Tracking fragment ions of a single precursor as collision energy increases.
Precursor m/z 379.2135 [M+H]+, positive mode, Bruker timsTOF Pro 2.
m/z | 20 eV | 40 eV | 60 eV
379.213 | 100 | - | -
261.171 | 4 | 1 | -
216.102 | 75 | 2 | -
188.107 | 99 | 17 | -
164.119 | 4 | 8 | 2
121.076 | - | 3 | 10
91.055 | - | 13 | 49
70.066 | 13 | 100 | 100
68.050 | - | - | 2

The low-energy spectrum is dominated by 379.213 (C22H27N4O2+), the high-energy spectrum by 70.066 (C4H8N+).
FRAGMENTS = 216.102 C13H14NO2+; 188.107 C12H14NO+; 91.055 C7H7+; 70.066 C4H8N+
FORMULA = C22H26N4O2
SMILES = C(=O)(Cc1ccccc1)N1CCCC1C(=O)N1CCN(c2ccccn2)CC1
